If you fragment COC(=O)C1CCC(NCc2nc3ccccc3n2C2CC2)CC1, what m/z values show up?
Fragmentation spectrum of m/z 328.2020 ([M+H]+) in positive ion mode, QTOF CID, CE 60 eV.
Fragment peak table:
strong (>30%): 81.070 [C6H9+] 102.034 [C7H4N+] 131.061 [C8H7N2+] 143.061 [C9H7N2+] 156.069 [C10H8N2+] 159.092 [C10H11N2+] 169.076 [C11H9N2+] 171.092 [C11H11N2+]
CCS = 178.7
